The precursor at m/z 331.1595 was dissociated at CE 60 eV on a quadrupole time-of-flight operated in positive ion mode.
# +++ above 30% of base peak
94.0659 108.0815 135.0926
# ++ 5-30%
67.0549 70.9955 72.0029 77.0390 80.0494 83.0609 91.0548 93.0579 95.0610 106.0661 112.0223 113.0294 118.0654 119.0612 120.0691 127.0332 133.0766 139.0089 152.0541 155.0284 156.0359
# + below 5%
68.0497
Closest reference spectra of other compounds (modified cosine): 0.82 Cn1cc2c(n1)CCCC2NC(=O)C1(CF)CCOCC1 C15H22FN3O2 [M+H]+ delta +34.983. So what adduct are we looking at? [M+H]+. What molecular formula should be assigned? C17H22N4OS. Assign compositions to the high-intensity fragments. 135.0926 C8H11N2+, 120.0691 C7H8N2+, 119.0612 C7H7N2+, 112.0223 C5H6NS+, 108.0815 C7H10N+, 95.0610 C5H7N2+, 94.0659 C6H8N+, 93.0579 C6H7N+. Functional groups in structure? amide; pyrazole; thiazole. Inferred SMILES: Cc1nc(CC2CC2)sc1C(=O)NC1CCCc2nn(C)cc21. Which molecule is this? 2-(cyclopropylmethyl)-4-methyl-N-(2-methyl-4,5,6,7-tetrahydro-2H-indazol-4-yl)-1,3-thiazole-5-carboxamide.
